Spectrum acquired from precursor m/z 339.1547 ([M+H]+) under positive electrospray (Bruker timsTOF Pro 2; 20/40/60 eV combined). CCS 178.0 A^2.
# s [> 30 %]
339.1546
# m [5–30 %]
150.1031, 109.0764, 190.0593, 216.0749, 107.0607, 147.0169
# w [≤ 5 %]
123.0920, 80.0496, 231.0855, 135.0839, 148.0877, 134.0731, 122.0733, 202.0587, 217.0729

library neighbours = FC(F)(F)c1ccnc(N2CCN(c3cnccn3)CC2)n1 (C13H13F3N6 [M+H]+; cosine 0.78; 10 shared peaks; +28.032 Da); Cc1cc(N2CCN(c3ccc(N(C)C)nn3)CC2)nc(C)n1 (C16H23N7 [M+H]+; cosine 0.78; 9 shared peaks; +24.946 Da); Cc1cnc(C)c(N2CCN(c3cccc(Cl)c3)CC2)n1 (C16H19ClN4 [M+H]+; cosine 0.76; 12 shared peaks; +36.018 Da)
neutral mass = 338.1467
formula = C15H17F3N6
fragments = 231.0855 C9H10F3N4+, 216.0749 C9H9F3N3+, 190.0593 C7H7F3N3+, 150.1031 C8H12N3+, 147.0169 C5H2F3N2+, 109.0764 C6H9N2+, 107.0607 C6H7N2+
smiles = Cc1cnc(C)c(N2CCN(c3nccc(C(F)(F)F)n3)CC2)n1
